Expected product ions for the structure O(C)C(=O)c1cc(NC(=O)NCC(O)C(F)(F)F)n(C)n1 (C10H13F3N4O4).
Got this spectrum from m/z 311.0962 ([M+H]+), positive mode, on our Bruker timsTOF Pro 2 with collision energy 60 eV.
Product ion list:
low, up to 5%: 67.0297 | mid, 5 to 30%: 94.0403 / 124.0508 / 79.0295 | high, over 30%: 150.0300 / 81.0088
CCS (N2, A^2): 167.1
